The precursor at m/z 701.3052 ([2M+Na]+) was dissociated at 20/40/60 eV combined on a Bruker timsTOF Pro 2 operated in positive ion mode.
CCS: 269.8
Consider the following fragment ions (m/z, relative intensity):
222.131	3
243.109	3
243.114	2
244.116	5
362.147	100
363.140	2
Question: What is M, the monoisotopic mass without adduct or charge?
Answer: 339.1583
Question: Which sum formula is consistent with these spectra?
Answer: C19H21N3O3
Question: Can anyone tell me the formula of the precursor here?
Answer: C38H42N6NaO6+
Question: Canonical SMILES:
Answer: COc1c(C)cnc(CNC(=O)C(C)Oc2ccccc2C#N)c1C
Question: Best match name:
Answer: 2-(2-cyanophenoxy)-N-[(4-methoxy-3,5-dimethylpyridin-2-yl)methyl]propanamide
